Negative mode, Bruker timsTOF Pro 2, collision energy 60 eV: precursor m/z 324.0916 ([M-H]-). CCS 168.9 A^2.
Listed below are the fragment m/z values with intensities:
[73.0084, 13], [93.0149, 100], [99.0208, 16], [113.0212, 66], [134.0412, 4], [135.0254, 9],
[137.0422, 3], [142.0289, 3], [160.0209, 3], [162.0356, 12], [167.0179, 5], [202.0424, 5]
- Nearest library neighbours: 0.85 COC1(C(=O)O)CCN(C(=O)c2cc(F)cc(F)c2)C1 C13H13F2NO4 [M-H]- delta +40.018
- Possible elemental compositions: C12H21Cl2F4N (+0.5 ppm), C13H13F2N5O3 (+0.7 ppm), C15H20ClN3OS (-8.3 ppm); 58 CHNOPSFCl formulas within 10 ppm
- Assigned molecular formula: C13H13F2N5O3
- Annotate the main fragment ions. 162.0356 C9H5FNO-, 134.0412 C8H5FN-, 113.0212 C6H3F2-, 93.0149 C6H2F-, 73.0084 C6H-
- Connectivity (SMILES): C(=O)(Cn1cnnn1)NC(C)(C(=O)OC)c1cc(F)ccc1F
